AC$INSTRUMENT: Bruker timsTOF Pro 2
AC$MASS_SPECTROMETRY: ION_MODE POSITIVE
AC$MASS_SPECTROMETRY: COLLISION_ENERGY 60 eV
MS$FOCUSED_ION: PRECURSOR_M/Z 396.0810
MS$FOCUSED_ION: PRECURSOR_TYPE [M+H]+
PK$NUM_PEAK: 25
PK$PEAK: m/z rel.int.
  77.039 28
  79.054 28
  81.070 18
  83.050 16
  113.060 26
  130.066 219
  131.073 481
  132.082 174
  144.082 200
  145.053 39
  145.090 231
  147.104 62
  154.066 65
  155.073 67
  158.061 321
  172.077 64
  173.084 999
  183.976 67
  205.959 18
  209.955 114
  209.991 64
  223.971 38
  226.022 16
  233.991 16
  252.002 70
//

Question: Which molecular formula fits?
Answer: C18H22BrNO4
Question: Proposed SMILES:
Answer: CC1(C)CN(C(=O)C2(CC(=O)O)CCOCC2)c2cc(Br)ccc21
